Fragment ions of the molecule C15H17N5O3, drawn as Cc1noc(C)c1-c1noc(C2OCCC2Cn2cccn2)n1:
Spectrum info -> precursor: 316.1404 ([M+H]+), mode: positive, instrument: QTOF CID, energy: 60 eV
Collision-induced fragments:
LARGE (above 30% of base peak): 83.050
MEDIUM (5-30%): 81.046 107.061 121.077
